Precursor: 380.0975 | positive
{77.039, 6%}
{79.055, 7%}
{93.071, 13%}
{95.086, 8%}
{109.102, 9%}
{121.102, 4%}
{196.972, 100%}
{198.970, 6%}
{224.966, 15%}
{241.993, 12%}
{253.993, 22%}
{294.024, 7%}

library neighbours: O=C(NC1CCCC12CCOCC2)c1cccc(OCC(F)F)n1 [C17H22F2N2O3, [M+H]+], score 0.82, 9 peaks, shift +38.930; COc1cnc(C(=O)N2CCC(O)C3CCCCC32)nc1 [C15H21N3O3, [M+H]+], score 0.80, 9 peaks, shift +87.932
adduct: [M+H]+
formula: C17H22BrN3O2
groups: amide, pyrrolidine, pyrimidine, aryl bromide
smiles: O=C(c1nc(C2CC2)ncc1Br)N1CCCC1C1CCOCC1
instrument: Bruker timsTOF Pro 2
collision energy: 40 eV
ccs: 176.2
